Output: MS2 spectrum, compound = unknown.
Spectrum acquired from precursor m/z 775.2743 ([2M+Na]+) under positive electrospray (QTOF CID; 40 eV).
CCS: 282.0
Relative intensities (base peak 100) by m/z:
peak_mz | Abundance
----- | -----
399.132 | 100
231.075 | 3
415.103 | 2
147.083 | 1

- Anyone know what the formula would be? C22H20N2O4
- Best-matching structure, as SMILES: C(=O)(Nc1cccc(C(=O)NC2CCOc3c(C)cccc32)c1)c1ccco1
